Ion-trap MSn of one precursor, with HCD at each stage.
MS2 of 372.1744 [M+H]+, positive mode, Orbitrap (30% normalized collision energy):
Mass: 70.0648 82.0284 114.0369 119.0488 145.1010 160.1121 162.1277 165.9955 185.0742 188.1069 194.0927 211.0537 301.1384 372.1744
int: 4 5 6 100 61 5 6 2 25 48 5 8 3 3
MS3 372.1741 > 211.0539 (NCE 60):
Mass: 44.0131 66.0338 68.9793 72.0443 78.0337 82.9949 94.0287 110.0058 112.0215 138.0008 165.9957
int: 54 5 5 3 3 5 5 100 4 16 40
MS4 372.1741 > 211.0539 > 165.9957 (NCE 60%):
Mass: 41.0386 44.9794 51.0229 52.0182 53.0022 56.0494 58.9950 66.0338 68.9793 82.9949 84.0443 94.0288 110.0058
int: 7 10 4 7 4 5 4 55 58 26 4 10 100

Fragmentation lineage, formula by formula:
C20H26N3O2S+ -(C11H15N)-> C9H11N2O2S+ -(C2H7N)-> C7H4NO2S+
1. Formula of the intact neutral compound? C20H25N3O2S
2. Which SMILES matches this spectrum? CCNC(=O)c1cc(NC(=O)N2CCCC2c2cccc(C)c2)c(C)s1
